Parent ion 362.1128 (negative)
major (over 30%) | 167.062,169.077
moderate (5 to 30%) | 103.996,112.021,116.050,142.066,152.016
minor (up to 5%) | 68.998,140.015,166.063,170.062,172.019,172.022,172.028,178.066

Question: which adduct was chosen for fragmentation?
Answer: [M-H]-
Question: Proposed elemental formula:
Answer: C18H16F3N3O2
Question: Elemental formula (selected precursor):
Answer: C18H15F3N3O2-
Question: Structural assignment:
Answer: O=C(Nc1ncccc1-c1ccccc1)C1CC(=O)N(CC(F)(F)F)C1
Question: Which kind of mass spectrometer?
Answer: Bruker timsTOF Pro 2
Question: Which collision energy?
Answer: 60 eV
Question: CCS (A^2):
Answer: 180.1
